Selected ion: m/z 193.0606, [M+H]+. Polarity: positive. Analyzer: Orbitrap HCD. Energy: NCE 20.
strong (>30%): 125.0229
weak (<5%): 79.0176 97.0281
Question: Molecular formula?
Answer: C9H8N2O3
Question: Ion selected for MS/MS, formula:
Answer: C9H9N2O3+
Question: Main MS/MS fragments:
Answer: 125.0229 C6H5O3+
Question: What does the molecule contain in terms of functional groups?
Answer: carboxylic acid, furan, pyrazole
Question: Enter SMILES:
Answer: O=C(O)c1ccc(Cn2cccn2)o1
